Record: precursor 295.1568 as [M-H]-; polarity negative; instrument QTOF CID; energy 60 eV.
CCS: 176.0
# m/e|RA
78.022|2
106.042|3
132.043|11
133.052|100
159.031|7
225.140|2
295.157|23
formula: C17H20N4O
smiles: O=C(Nc1ccc2nncn2c1)C1C2CC3CC(C2)CC1C3
name: N-{[1,2,4]triazolo[4,3-a]pyridin-6-yl}adamantane-2-carboxamide
